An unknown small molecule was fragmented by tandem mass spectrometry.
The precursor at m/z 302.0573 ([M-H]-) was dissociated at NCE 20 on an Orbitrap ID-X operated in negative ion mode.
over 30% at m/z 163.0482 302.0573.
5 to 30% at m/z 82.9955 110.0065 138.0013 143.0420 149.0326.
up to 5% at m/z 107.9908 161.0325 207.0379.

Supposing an [M-H]- ion, M works out to 302.0573 + 1.0073 = 303.0646 Da.
The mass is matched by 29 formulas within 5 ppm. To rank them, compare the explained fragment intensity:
C12H12F3N3OS -2.4 ppm, 99%
C10H9N9OS -1.7 ppm, 84%
C9H13N5O5S +2.8 ppm, 84%
For C12H12F3N3OS, m/z 143.0420 corresponds to C6H5F2N2-; C10H9N9OS offers no such fragment.
C12H12F3N3OS is favoured by the fragmentation data (-2.4 ppm; RDBE 7).
Taking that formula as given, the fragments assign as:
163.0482 C6H6F3N2-, loss of C6H5NOS
149.0326 C5H4F3N2-, loss of C7H7NOS
143.0420 C6H5F2N2-, loss of C6H6FNOS
138.0013 C6H4NOS-, loss of C6H7F3N2
110.0065 C5H4NS-, loss of C7H7F3N2O
82.9955 C4H3S-, loss of C8H8F3N3O
Here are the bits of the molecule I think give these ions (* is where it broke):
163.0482 *Cn1nc(C(F)(F)F)cc1C
149.0326 *n1nc(C(F)(F)F)cc1C
138.0013 *C(=O)NCc1cccs1
110.0065 *NCc1cccs1
Assigned: 2-[5-methyl-3-(trifluoromethyl)-1H-pyrazol-1-yl]-N-(2-thienylmethyl)acetamide / C12H12F3N3OS / Cc1cc(C(F)(F)F)nn1CC(=O)NCc1cccs1
